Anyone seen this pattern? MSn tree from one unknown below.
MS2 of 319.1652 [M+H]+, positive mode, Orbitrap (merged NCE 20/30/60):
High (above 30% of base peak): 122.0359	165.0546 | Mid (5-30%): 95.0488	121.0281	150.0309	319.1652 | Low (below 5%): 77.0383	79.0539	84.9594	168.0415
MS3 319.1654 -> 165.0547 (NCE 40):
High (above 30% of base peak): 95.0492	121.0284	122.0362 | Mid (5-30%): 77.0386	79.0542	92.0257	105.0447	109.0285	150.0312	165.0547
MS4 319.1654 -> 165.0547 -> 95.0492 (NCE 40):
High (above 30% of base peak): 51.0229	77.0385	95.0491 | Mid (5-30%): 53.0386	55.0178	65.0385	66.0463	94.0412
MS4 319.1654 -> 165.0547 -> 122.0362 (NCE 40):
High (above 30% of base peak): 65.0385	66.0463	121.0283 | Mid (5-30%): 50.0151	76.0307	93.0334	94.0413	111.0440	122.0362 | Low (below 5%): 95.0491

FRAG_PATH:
C17H23N2O4+ -(C8H14N2O)-> C9H9O3+ -(C3H2O2)-> C6H7O+
C17H23N2O4+ -(C8H14N2O)-> C9H9O3+ -(C2H3O)-> C7H6O2+
{"formula": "C17H22N2O4", "smiles": "COc1cccc(C(=O)N2CCC3(CC2)CNC(=O)C3)c1OC"}
